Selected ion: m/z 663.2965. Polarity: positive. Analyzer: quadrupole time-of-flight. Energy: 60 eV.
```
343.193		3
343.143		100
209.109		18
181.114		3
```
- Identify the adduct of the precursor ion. [2M+Na]+
- Molecular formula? C17H21FN2O3
- Fragmentation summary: 209.109 C11H14FN2O+
- Which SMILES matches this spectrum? O=C(NC1CCN(Cc2ccc(F)cc2)C1=O)C1CCC(O)C1
